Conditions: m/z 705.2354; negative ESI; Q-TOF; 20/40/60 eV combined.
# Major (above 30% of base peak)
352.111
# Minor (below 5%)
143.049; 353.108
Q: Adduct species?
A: [2M-H]-
Q: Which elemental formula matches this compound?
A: C19H19N3O2S
Q: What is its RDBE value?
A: 12
